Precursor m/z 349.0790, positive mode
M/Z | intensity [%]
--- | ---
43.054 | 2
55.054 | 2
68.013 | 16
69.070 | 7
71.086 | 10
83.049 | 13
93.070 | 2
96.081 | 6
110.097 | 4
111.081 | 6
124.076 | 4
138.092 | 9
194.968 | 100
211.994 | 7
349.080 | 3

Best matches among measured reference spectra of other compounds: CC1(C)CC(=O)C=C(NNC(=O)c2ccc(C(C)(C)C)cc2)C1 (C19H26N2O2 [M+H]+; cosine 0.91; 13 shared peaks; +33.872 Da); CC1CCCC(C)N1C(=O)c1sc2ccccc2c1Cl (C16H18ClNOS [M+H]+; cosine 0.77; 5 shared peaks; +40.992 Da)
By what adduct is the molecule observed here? [M+H]+
Proposed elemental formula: C17H17ClN2O2S
Functional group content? amide, ketone, benzene ring, thiophene, aryl chloride
Predicted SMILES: CC1(C)CC(=O)CC(=NNC(=O)c2sc3ccccc3c2Cl)C1
Putative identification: 3-Chloro-N'-[(1Z)-3,3-dimethyl-5-oxocyclohexylidene]-1-benzothiophene-2-carbohydrazide
MS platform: Orbitrap ID-X
Which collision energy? NCE 45
